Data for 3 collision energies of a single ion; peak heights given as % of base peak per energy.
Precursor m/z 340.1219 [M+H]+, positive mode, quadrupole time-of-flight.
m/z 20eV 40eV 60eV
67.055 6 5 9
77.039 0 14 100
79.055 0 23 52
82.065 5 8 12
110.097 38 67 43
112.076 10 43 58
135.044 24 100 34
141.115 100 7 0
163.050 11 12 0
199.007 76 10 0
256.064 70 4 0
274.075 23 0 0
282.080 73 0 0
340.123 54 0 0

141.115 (C8H15NO+) rules the low-energy spectrum, and 77.039 (C6H5+) rules the high-energy one.
Exercise: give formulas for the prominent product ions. 282.080 C13H16NO4S+, 274.075 C11H16NO5S+, 256.064 C11H14NO4S+, 199.007 C8H7O4S+, 141.115 C8H15NO+, 135.044 C8H7O2+, 112.076 C6H10NO+, 110.097 C7H12N+. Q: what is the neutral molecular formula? C16H21NO5S. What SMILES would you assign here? Cc1ccc(S(=O)(=O)N2CC3(CCC3)OCC2C)cc1C(=O)O.
